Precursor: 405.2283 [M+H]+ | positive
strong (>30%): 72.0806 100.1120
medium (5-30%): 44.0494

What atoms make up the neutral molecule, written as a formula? C24H28N4O2. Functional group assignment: ketone, methoxy, tertiary amine, benzene ring, imidazole. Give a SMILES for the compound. CCN(CC)CCn1c2ccccc2n2c(C(C)=O)c(-c3ccc(OC)cc3)nc12. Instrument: Orbitrap ID-X. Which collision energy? NCE 60%.
